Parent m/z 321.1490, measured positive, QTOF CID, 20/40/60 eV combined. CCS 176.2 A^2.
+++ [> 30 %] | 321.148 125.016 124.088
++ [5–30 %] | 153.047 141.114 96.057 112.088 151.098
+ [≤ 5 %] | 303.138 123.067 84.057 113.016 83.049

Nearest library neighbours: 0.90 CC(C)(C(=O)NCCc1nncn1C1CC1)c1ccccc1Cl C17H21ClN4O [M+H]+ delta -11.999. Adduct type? [M+H]+. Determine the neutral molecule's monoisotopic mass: 320.1404. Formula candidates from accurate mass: C16H21ClN4O (+4.2 ppm), C15H22F2O5 (-5.6 ppm), C19H19F3O (+9.1 ppm); 44 CHNOPSFCl formulas within 10 ppm. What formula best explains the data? C16H21ClN4O. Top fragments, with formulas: 153.047 C9H10Cl+, 141.114 C6H13N4+, 125.016 C7H6Cl+, 124.088 C6H10N3+, 96.057 C4H6N3+. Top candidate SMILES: CCn1cnnc1CCNC(=O)C(C)(C)c1cccc(Cl)c1.
